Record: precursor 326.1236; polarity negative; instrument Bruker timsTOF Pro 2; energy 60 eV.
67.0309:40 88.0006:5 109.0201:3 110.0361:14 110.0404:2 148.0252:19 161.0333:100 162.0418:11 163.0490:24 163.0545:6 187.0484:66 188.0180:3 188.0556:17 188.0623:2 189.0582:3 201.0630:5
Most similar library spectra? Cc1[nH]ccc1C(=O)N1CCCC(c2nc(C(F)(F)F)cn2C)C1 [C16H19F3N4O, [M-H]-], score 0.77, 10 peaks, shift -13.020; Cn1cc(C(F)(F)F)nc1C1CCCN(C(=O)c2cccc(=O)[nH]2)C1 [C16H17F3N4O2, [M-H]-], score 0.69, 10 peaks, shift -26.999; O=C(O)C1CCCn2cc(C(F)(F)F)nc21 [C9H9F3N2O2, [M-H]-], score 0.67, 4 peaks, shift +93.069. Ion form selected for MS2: [M-H]-. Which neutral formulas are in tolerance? C14H16F3N5O (+0.6 ppm), C16H22FNO3S (+1.3 ppm), C15H21NO7 (-2.8 ppm), C14H19F2N5S (-6.3 ppm), C8H18F5N5O3 (-6.4 ppm); 43 CHNOPSFCl formulas within 10 ppm. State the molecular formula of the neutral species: C14H16F3N5O. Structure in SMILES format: O=C(c1cc[nH]n1)N1CCCC(c2nc(C(F)(F)F)cn2C)C1. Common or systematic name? 3-[1-methyl-4-(trifluoromethyl)-1H-imidazol-2-yl]-1-(1H-pyrazole-3-carbonyl)piperidine.
